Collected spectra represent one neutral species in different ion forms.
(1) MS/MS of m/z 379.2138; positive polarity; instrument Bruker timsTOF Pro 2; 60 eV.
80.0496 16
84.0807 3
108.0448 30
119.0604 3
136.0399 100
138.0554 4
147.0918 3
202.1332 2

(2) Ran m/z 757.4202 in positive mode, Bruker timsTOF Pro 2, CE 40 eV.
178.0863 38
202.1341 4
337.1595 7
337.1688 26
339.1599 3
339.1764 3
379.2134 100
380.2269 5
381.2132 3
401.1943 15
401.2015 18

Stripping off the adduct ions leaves 378.2065 from 379.2138 as [M+H]+; 378.2065 from 757.4202 as [2M+H]+.
Formula	C22H26N4O2
Fragments	from the [2M+H]+ precursor, 379.2134 C22H27N4O2+, 202.1341 C12H16N3+, 178.0863 C10H12NO2+
Smiles	CCCOc1nc(C)ccc1C(=O)N1CCC(c2c[nH]c3ncccc23)CC1
Name	6-methyl-2-propoxy-3-(4-{1H-pyrrolo[2,3-b]pyridin-3-yl}piperidine-1-carbonyl)pyridine
